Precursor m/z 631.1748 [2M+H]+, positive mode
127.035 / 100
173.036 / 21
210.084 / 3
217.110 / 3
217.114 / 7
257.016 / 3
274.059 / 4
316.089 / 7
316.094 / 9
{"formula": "C13H15F2N3O2S", "smiles": "CC(C)n1cnc(S(=O)(=O)NCc2cc(F)ccc2F)c1", "name": "N-[(2,5-difluorophenyl)methyl]-1-(propan-2-yl)-1H-imidazole-4-sulfonamide", "instrument": "Bruker timsTOF Pro 2", "collision_energy": "60 eV"}
